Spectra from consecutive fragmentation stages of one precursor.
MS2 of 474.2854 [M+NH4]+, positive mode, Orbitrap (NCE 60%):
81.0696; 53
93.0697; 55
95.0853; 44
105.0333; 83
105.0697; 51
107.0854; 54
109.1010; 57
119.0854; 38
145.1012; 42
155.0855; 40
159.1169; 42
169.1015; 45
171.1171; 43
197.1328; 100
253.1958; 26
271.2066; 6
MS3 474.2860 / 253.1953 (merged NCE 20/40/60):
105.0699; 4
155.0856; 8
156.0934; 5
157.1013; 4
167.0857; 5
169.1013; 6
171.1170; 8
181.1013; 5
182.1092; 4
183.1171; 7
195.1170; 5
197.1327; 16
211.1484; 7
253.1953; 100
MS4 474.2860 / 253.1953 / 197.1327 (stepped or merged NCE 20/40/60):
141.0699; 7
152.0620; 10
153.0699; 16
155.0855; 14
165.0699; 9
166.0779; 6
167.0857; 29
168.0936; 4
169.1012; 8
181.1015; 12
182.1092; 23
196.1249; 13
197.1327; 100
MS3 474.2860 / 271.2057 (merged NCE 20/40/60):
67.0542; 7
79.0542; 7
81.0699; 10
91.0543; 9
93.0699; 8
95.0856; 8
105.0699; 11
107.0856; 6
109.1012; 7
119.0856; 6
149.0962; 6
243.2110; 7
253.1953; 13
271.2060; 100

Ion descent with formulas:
C27H40NO6+, minus C8H15NO6 gives C19H25+, minus C4H8 gives C15H17+
C27H40NO6+, minus C8H13NO5 gives C19H27O+
Formula: C27H36O6
Class: Prenol lipids / Diterpenoids
Smiles: C=C1C(O)C(OC(=O)c2ccccc2)C2C(C)(C(=O)O)CCCC2(C)C1CCC(C)=CCO
